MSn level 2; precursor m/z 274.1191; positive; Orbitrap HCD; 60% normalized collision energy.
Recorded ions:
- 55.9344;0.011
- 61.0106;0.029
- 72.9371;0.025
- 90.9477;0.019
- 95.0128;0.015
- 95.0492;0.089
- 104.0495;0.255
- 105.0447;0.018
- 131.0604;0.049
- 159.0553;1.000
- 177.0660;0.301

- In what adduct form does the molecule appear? [M+H]+
- Top-ranked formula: C14H15N3O3
- Which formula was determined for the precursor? C14H16N3O3+
- Which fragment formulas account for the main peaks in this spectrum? 159.0553 C9H7N2O+; 131.0604 C8H7N2+
- Can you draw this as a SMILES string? Cn1nc(C(=O)N2CCC(C(=O)O)C2)c2ccccc21
